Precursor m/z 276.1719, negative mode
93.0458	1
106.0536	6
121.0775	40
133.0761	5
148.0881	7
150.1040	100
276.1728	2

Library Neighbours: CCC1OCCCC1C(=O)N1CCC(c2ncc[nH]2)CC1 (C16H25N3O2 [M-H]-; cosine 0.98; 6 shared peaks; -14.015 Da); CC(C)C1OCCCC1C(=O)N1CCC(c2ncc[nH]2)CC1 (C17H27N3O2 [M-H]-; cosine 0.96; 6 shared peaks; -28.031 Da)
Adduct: [M-H]-
Candidate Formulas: C15H23N3O2 (+0.5 ppm), C8H23N9S (-1.9 ppm), C12H24FN3O3 (-3.6 ppm), C14H28ClNO2 (-6.1 ppm); 8 CHNOPSFCl formulas within 10 ppm
Formula: C15H23N3O2
Fragments: 150.1040 C8H12N3-; 148.0881 C8H10N3-; 133.0761 C8H9N2-; 121.0775 C7H9N2-; 106.0536 C6H6N2-
Groups: amide; piperidine; imidazole
Name: 4-(1H-imidazol-2-yl)-1-(2-methyloxane-3-carbonyl)piperidine
Smiles: CC1OCCCC1C(=O)N1CCC(c2ncc[nH]2)CC1
Instrument: Bruker timsTOF Pro 2
Collision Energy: 40 eV
Ccs: 171.8
